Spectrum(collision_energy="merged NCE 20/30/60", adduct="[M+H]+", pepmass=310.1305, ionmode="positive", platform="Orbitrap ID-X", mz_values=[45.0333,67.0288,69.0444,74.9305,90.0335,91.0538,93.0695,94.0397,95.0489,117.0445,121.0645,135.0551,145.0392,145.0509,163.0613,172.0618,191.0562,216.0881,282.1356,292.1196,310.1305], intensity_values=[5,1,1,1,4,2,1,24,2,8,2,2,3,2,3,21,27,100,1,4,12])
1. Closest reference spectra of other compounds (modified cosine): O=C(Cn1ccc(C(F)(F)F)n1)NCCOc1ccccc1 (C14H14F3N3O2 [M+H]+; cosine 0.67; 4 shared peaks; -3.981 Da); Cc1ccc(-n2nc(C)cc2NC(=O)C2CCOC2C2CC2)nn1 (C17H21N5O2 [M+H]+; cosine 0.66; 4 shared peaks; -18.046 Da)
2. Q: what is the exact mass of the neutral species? 309.1226
3. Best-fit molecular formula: C16H15N5O2
4. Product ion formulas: 292.1196 C16H14N5O+, 216.0881 C10H10N5O+, 172.0618 C8H6N5+, 94.0397 C4H4N3+, 45.0333 C2H5O+
5. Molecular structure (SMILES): O=C(NCCOc1ccccc1)c1ccc(-n2cccn2)nn1
